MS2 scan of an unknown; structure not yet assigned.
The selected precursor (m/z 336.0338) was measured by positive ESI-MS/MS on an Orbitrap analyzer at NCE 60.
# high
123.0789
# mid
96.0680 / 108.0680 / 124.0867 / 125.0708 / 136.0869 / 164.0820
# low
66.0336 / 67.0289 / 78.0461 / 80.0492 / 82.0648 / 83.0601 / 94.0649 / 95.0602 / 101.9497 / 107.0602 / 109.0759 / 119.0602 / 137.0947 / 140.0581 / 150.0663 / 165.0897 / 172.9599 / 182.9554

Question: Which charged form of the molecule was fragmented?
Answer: [M+H]+
Question: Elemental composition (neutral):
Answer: C14H14BrN3O2
Question: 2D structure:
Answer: Cc1cc(C)nc(NC(=O)COc2ccc(Br)cc2)n1
